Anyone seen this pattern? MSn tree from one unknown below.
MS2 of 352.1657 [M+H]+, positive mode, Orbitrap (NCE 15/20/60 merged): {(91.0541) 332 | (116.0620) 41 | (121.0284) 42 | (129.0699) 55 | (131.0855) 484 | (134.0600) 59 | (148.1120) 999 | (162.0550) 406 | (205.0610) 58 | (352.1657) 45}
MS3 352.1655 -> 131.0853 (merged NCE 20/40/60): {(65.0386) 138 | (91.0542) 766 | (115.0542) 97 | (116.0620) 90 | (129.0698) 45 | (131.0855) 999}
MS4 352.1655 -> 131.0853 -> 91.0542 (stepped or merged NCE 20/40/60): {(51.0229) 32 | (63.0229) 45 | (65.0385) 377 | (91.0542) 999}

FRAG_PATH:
C20H22N3O3+ -(C10H11N3O3)-> C10H11+ -(C3H4)-> C7H7+
- Which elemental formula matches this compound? C20H21N3O3
- Deduced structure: Cn1c(=O)oc2ccc(CNC(=O)NCC3CC3c3ccccc3)cc21
